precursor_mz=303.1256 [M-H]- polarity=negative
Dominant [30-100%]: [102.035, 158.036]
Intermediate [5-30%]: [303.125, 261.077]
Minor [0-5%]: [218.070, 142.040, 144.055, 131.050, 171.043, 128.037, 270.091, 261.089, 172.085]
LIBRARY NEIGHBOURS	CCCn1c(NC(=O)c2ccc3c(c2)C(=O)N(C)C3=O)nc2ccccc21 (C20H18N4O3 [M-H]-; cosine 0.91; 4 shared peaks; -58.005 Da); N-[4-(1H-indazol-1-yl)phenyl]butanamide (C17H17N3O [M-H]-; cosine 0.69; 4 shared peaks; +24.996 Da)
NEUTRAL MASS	304.1324
FORMULA	C18H16N4O
FRAGMENTS	261.077 C15H9N4O-; 218.070 C14H8N3-; 158.036 C8H4N3O-; 102.035 C7H4N-
NEUTRAL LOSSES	C3H6 (propene) to 261.077
RDBE	13
GROUPS	amide; nitrile; benzene ring; imidazole
SMILES	CCCn1c(NC(=O)c2ccc(C#N)cc2)nc2ccccc21
INSTRUMENT	Bruker timsTOF Pro 2
COLLISION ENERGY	40 eV
CCS	175.1
